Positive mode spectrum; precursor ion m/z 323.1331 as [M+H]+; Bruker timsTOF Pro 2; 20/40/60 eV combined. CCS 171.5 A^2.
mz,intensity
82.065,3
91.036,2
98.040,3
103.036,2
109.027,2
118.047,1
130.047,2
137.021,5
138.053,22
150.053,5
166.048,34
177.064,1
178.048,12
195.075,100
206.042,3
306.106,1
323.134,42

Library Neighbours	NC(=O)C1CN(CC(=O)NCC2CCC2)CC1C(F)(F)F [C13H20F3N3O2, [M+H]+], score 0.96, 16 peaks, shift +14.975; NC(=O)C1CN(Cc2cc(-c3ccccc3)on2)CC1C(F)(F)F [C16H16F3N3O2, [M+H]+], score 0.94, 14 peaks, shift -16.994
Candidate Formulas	C12H17F3N4O3 (+1.7 ppm), C10H19F5N4S (+2.4 ppm), C13H24FN2O2PS (-6.8 ppm), C7H15F5N8O (-9.5 ppm); 48 CHNOPSFCl formulas within 10 ppm
Formula	C12H17F3N4O3
Smiles	NC(=O)C1CN(CC(=O)N2CCNC(=O)C2)CC1C(F)(F)F
